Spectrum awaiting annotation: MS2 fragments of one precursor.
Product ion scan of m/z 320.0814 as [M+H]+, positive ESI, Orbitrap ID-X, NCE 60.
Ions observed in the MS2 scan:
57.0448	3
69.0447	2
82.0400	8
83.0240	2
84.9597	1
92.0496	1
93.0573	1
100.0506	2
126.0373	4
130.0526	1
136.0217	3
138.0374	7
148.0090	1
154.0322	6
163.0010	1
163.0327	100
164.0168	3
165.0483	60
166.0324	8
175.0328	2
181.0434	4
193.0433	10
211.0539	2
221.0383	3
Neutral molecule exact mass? 319.0739. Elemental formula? C13H13N5O3S. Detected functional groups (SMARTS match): amide; thiophene; pyrimidine. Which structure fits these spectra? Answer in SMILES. Cc1noc(NC(=O)Cn2cnc3sc(C)c(C)c3c2=O)n1.
